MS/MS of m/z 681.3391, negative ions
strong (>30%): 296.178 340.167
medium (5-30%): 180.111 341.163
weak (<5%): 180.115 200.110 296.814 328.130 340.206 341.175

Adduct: [2M-H]-
Formula: C19H23N3O3
Fragments: 340.167 C19H22N3O3-; 296.178 C18H22N3O-; 180.115 C9H14N3O-
Smiles: Cc1cc(C)n(C(C)CC(=O)NC2CC(C(=O)O)c3ccccc32)n1
Name: 3-[3-(3,5-dimethyl-1H-pyrazol-1-yl)butanamido]-2,3-dihydro-1H-indene-1-carboxylic acid
Instrument: Bruker timsTOF Pro 2
Collision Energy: 20 eV
Ccs: 262.3
